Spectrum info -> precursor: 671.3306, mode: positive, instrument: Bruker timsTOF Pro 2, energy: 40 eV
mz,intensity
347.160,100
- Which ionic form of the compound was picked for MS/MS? [2M+Na]+
- Neutral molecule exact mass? 324.1699
- Best-fit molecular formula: C17H20N6O
- Major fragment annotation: 347.160 C17H20N6NaO+
